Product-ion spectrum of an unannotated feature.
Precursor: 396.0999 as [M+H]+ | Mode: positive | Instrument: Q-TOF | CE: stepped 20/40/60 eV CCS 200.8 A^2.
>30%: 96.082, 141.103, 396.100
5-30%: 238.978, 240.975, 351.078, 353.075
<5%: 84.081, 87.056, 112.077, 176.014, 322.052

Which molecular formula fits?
C17H19Cl2N5O2
Proposed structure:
NC(=O)CN1CCCC(NC(=O)c2ccn(-c3ccc(Cl)c(Cl)c3)n2)C1
